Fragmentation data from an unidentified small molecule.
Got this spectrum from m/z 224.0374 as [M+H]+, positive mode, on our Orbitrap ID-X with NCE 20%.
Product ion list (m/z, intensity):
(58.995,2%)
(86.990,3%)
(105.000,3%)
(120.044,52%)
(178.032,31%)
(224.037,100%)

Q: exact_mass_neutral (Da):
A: 223.0303
Q: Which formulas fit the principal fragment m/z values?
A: 178.032 C9H8NOS+, 120.044 C7H6NO+, 105.000 C3H5O2S+
Q: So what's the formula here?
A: C10H9NO3S
Q: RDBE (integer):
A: 7
Q: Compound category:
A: Organic acids and derivatives / Carboxylic acids and derivatives
Q: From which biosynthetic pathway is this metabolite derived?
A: Alkaloids; Serine alkaloids; Thiazole alkaloids
Q: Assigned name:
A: Dihydroaeruginoic acid
Q: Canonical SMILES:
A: O=C(O)C1CSC(c2ccccc2O)=N1
Q: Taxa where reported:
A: Zymoseptoria tritici, Septoria tritici
